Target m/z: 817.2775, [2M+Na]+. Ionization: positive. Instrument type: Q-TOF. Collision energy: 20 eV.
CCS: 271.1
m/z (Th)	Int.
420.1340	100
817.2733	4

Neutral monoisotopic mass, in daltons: 397.1438. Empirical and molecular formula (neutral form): C21H20FN3O4. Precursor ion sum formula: C42H40F2N6NaO8+.
